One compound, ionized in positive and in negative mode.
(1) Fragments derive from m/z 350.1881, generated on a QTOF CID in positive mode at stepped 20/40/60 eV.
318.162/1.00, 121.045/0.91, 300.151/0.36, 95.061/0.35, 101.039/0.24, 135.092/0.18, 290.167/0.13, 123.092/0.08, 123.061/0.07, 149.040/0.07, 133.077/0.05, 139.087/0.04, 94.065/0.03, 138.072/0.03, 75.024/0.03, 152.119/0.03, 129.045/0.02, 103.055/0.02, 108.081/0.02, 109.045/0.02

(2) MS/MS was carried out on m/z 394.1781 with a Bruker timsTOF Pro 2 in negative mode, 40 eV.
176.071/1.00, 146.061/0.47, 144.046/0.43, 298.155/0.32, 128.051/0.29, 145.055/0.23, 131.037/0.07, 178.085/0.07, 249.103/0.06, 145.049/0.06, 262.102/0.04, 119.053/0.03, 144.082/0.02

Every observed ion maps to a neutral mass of 349.1808 from 350.1881 as [M+H]+; 349.1799 from 394.1781 as [M+HCOO]-.
Question: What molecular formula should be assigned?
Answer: C18H24FN3O3
Question: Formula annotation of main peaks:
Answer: from the [M+HCOO]- precursor, 298.155 C17H20N3O2-, 176.071 C10H10NO2-, 146.061 C9H8NO-, 144.046 C9H6NO-, 128.051 C9H6N-
Question: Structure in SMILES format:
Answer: C(c1cnn(C)c1)C(CO)CNC(=O)C(C)(OC)c1ccccc1F
Question: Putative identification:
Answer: 2-(2-fluorophenyl)-N-{3-hydroxy-2-[(1-methyl-1H-pyrazol-4-yl)methyl]propyl}-2-methoxypropanamide
